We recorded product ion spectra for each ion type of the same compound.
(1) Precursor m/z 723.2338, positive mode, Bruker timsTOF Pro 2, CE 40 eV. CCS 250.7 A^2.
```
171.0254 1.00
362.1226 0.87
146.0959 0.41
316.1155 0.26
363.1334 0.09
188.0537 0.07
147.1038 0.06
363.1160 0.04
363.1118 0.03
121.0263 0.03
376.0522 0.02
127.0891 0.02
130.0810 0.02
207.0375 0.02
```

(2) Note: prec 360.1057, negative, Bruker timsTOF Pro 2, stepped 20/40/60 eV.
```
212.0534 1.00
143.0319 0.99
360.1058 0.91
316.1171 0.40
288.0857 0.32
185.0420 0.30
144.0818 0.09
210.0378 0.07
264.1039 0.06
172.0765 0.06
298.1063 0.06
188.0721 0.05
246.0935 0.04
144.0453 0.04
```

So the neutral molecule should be 361.1133 from 723.2338 as [2M+H]+; 361.1130 from 360.1057 as [M-H]-.
1. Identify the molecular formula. C19H17F2NO4
2. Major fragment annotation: from the [M-H]- precursor, 316.1171 C18H16F2NO2-, 288.0857 C16H12F2NO2-, 212.0534 C10H8F2NO2-, 144.0818 C10H10N-, 143.0319 C7H5F2O-
3. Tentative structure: O=C(O)C1CCC(c2ccccc2)N1C(=O)c1ccc(OC(F)F)cc1
